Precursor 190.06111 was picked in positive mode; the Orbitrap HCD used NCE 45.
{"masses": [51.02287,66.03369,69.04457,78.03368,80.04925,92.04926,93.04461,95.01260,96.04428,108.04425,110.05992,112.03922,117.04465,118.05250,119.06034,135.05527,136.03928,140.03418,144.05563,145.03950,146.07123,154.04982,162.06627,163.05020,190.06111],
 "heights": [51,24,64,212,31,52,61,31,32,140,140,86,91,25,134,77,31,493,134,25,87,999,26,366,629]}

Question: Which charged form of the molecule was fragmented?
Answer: [M+H]+
Question: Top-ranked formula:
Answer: C9H7N3O2
